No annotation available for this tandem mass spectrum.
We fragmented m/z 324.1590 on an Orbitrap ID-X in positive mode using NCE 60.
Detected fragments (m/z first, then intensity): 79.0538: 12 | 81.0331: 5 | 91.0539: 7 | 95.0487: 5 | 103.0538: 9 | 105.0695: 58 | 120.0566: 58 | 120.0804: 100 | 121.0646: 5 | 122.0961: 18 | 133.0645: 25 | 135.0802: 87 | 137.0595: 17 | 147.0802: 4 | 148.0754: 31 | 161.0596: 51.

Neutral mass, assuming [M+H]+: 324.1590 - 1.0073 = 323.1517 Da.
Against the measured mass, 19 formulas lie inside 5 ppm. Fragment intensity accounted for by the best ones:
C20H21NO3 -1.3 ppm, 100%
C15H22ClN5O +1.3 ppm, 100%
C14H22N5O2P +1.9 ppm, 100%
Fragment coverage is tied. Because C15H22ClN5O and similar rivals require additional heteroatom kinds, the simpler C20H21NO3 is chosen (-1.3 ppm; RDBE 11).
Explained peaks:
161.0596 C10H9O2+, loss of C10H13NO
148.0754 C9H10NO+, loss of C11H12O2
135.0802 C9H11O+, loss of C11H11NO2
133.0645 C9H9O+, loss of C11H13NO2
120.0804 C8H10N+, loss of C12H12O3
120.0566 C8H8O+, loss of C12H14NO2
105.0695 C8H9+, loss of C12H13NO3
Our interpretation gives 1-(2,4-dimethylphenyl)-4-(4-methoxyphenyl)piperidine-2,6-dione (C20H21NO3): COc1ccc(C2CC(=O)N(c3ccc(C)cc3C)C(=O)C2)cc1
